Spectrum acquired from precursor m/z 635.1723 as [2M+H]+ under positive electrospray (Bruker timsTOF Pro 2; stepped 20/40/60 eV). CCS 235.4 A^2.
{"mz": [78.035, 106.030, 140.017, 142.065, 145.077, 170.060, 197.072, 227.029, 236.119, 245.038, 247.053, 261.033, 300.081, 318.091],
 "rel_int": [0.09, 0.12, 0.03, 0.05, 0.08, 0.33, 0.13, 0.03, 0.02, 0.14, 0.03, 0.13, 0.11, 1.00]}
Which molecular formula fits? C15H15N3O3S. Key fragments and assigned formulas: 197.072 C12H9N2O+; 140.017 C6H6NOS+; 106.030 C6H4NO+; 78.035 C5H4N+. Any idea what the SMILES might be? O=C(Nc1cccc(S(=O)(=O)NC2CC2)c1)c1ccccn1.
